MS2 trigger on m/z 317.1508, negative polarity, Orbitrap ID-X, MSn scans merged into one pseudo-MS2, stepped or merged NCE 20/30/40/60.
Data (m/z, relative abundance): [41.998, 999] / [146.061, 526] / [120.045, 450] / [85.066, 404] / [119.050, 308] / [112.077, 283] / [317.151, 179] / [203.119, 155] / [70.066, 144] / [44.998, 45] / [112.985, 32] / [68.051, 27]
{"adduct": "[M-H]-", "formula": "C17H22N2O4", "smiles": "CC(C)C(=O)N1CCCN(C(=O)c2cccc(C(=O)O)c2)CC1"}
